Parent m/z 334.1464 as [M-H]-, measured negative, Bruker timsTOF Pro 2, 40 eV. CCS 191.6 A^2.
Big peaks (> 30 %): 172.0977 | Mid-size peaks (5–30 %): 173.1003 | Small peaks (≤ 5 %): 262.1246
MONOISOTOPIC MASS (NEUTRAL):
335.1533
Formulas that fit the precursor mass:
C10H24ClF2N5O3 (+0.3 ppm), C18H22FNO4 (+1.2 ppm), C16H24F3NOS (+1.8 ppm), C14H27ClN3O2P (+2.2 ppm); 41 CHNOPSFCl formulas within 10 ppm
Formula:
C18H22FNO4
Tentative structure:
O=C(O)CCN(CC1CCCO1)C(=O)C1CCc2cc(F)ccc21
